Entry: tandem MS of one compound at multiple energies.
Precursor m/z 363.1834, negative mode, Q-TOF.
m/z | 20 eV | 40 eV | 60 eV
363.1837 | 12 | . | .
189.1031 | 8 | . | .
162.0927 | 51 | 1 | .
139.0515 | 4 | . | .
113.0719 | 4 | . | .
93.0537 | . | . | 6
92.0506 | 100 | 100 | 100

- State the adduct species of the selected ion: [M-H]-
- What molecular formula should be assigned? C21H24N4O2
- What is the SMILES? CCc1ccc(-c2noc(CNC(C)(C)C(=O)Nc3ccccc3)n2)cc1
